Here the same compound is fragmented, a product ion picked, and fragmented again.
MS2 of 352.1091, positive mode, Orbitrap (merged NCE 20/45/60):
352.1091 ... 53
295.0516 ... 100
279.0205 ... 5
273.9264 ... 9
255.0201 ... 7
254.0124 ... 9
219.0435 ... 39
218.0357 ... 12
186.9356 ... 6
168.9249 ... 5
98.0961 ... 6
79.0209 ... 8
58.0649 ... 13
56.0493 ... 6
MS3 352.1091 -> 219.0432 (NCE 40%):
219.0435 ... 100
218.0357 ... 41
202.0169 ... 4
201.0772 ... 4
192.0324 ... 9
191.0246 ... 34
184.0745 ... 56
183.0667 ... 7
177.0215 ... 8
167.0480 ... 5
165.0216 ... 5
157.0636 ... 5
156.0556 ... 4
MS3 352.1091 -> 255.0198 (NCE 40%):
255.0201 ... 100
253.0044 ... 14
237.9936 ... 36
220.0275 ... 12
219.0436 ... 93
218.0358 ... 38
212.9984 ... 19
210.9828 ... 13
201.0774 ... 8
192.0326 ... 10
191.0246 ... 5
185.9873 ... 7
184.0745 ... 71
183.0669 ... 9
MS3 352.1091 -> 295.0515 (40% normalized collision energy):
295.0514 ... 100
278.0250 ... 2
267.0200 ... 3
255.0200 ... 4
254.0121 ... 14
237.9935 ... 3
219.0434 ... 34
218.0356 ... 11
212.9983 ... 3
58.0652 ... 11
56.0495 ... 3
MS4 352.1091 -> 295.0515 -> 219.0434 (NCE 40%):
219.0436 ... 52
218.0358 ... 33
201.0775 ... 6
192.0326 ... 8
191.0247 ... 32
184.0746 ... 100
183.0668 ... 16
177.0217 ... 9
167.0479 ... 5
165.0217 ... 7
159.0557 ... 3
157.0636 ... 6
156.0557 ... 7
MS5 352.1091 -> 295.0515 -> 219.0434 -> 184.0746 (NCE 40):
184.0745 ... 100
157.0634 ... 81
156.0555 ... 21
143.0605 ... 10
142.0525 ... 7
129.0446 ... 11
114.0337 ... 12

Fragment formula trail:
C16H20Cl2N5+ -(C6H12ClN)-> C10H8ClN4+
C16H20Cl2N5+ -(C6H11N)-> C10H9Cl2N4+
C16H20Cl2N5+ -(C3H7N)-> C13H13Cl2N4+ -(C3H5Cl)-> C10H8ClN4+ -(Cl)-> C10H8N4+
By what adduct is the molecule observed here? [M+H]+. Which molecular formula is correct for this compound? C16H19Cl2N5. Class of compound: Diazines / Pyrimidines and pyrimidine derivatives. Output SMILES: CC1CN(c2ncc(-c3cccc(Cl)c3Cl)c(N)n2)CC(C)N1.
